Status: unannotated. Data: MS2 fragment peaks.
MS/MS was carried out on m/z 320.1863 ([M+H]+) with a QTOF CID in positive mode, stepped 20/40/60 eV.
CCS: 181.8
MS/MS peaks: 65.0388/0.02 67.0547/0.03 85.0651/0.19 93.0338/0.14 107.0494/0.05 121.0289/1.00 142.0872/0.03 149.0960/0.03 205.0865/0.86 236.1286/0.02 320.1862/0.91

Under [M+H]+, neutral M equals 320.1863 - 1.0073 = 319.1790 Da.
Entry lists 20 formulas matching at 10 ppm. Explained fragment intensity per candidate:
C11H25N7O2S -0.1 ppm, 58%
C18H25NO4 +2.1 ppm, 100%
C11H22FN7O3 +6.9 ppm, 58%
C9H24F3N7S +7.6 ppm, 79%
C9H24F3N7S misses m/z 236.1286; C18H25NO4 gets it as C13H18NO3+.
Record: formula C18H25NO4; mass accuracy +2.1 ppm; RDBE 7; chosen by fragment support.
Consistent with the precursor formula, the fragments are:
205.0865 C12H13O3+, loss of C6H13NO
121.0289 C7H5O2+, loss of C11H21NO2
107.0494 C7H7O+, loss of C11H19NO3
93.0338 C6H5O+, loss of C12H21NO3
85.0651 C5H9O+, loss of C13H17NO3
Bond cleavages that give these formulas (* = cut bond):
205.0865 *C(=O)c1ccc(OCC2CCCO2)cc1
121.0289 *Oc1ccc(C(*)=O)cc1
107.0494 *COc1ccc(*)cc1
93.0338 *Oc1ccc(*)cc1
Answer: C18H25NO4, C1COC(C)(C)CN1C(=O)c1ccc(OCC2CCCO2)cc1
